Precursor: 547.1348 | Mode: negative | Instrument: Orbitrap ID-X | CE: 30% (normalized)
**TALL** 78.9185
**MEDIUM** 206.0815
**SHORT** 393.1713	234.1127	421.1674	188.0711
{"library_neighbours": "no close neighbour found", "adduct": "[M-H]-", "formula": "C28H29BrN4O3", "groups": "ester, ketone, aniline nitrogen, benzene ring, pyridine", "smiles": "CCOC(=O)C(Cc1ccc(Nc2nccc3ccncc23)cc1)NC1=C(Br)C(=O)C12CCCCC2", "name": "Zaurategrast ethyl ester"}
